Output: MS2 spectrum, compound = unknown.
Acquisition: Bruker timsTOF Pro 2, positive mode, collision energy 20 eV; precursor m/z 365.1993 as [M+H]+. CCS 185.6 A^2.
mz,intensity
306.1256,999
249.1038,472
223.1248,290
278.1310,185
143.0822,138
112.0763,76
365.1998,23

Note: [M+H]+ assumed; M = 365.1993 - 1.0073 = 364.1920 Da.
At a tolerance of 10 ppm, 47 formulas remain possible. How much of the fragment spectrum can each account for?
C20H29ClN2O2 +0.7 ppm, 100%
C19H29N2O3P +1.2 ppm, 100%
C18H25FN4O3 +2.6 ppm, 100%
C21H24N4O2 +5.8 ppm, 100%
Coverage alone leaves C18H25FN4O3 and C21H24N4O2 tied. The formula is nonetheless C18H25FN4O3 (+2.6 ppm, RDBE 8).
Product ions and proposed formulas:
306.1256 C15H17FN3O3+, loss of C3H9N
278.1310 C14H17FN3O2+, loss of C4H9NO
249.1038 C13H14FN2O2+, loss of C5H12N2O
223.1248 C12H16FN2O+, loss of C6H10N2O2
143.0822 C6H11N2O2+, loss of C12H15FN2O
Annotated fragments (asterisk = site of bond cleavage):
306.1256 *C(=O)CNC(=O)N1CCC(C(=O)Nc2ccc(F)cc2)CC1
278.1310 *CNC(=O)N1CCC(C(=O)Nc2ccc(F)cc2)CC1
249.1038 *C(=O)N1CCC(C(=O)Nc2ccc(F)cc2)CC1
223.1248 *N1CCC(C(=O)Nc2ccc(F)cc2)CC1
Identity: N1-{[ethyl(methyl)carbamoyl]methyl}-N4-(4-fluorophenyl)piperidine-1,4-dicarboxamide, C18H25FN4O3, structure CCN(C)C(=O)CNC(=O)N1CCC(C(=O)Nc2ccc(F)cc2)CC1.
